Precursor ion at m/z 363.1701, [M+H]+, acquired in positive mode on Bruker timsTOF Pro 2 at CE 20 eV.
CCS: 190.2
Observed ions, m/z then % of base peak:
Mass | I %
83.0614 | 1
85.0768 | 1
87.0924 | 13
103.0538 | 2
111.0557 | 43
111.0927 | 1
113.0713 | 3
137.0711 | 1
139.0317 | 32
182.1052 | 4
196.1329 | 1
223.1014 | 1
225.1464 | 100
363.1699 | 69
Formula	C17H23ClN6O
Smiles	CC(c1ccccc1Cl)N1CCN(C(=O)c2cn(CCN)nn2)CC1
